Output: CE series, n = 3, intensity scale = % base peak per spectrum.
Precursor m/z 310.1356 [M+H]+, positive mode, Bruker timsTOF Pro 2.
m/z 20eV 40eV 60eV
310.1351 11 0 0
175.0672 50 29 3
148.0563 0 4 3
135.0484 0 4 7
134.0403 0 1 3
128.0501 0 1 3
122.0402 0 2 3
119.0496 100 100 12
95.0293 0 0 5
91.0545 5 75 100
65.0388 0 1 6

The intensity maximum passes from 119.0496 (C8H7O+) at low energy to 91.0545 (C7H7+) at high energy.
Question: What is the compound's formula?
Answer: C18H16FN3O
Question: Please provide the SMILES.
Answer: c1ccc(C)c(C(=O)NCc2ccn(-c3ccccc3F)n2)c1
Question: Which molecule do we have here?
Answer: N-{[1-(2-fluorophenyl)-1H-pyrazol-3-yl]methyl}-2-methylbenzamide
